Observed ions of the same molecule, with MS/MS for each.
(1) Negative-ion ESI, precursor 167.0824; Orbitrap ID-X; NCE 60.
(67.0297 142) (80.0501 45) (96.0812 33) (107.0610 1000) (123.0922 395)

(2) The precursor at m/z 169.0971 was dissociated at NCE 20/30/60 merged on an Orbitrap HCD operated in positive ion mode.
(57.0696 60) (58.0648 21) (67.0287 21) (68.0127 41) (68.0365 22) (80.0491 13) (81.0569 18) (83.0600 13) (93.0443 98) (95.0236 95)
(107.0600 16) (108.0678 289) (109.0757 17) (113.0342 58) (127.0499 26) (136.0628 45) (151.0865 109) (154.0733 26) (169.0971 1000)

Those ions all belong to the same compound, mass 168.0897 from 167.0824 as [M-H]-, 168.0898 from 169.0971 as [M+H]+.
FORMULA: C8H12N2O2
FRAGMENTS: from the [M+H]+ precursor, 151.0865 C8H11N2O+; 108.0678 C6H8N2+; 95.0236 C4H3N2O+; 93.0443 C5H5N2+; 57.0696 C4H9+
SMILES: CC(C)(C)c1[nH]cnc1C(=O)O
